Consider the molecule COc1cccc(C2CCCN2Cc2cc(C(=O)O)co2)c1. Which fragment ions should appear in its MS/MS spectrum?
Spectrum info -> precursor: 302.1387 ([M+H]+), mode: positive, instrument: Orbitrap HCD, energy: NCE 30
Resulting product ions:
mz = 125.023; relInt = 1000
mz = 161.096; relInt = 153
mz = 176.107; relInt = 91
mz = 159.080; relInt = 52
mz = 302.139; relInt = 27
